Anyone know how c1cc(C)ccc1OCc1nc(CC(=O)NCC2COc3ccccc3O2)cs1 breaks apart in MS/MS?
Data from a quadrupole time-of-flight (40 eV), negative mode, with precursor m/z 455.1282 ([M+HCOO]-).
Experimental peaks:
strong (>30%): 107.050 109.029 164.072
medium (5-30%): 108.021 153.015 218.066 260.016 288.045
CCS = 208.7
